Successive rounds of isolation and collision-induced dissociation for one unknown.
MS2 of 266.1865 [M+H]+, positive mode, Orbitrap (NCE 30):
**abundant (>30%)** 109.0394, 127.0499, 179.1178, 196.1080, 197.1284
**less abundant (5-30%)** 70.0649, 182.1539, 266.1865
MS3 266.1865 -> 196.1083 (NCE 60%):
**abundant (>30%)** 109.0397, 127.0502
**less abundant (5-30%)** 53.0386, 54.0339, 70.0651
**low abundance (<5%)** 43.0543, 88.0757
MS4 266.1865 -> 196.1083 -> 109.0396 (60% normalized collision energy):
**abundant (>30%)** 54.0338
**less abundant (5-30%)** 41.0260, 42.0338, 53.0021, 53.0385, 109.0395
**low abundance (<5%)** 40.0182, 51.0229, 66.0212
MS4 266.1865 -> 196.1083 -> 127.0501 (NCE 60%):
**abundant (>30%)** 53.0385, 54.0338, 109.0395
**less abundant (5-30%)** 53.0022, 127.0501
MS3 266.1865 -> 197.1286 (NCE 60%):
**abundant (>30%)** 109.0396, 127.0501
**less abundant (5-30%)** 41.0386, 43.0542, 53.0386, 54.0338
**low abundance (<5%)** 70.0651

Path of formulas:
C14H24N3O2+ -(C5H10)-> C9H14N3O2+ -(C4H9NO)-> C5H5N2O+
Q: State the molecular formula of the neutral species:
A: C14H23N3O2
Q: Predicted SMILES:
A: CCC(CC)n1nc(C(=O)N2CC(C)(O)C2)cc1C
